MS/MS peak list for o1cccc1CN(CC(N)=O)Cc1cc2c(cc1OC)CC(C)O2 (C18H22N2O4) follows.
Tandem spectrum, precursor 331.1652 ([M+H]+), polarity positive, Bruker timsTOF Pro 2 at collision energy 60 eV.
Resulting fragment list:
77.039:22[C6H5+] 79.055:5[C6H7+] 91.055:100[C7H7+] 93.070:6[C7H9+] 103.055:19[C8H7+] 104.062:10[C8H8+] 105.034:6[C7H5O+] 105.070:8[C8H9+] 107.050:8[C7H7O+] 115.055:7[C9H7+] 117.071:22[C9H9+] 119.050:30[C8H7O+] 119.086:22[C9H11+] 121.065:17[C8H9O+] 127.055:4[C10H7+] 128.062:12[C10H8+] 129.070:6[C10H9+] 132.058:9[C9H8O+] 147.081:54[C10H11O+] 177.092:7[C11H13O2+]
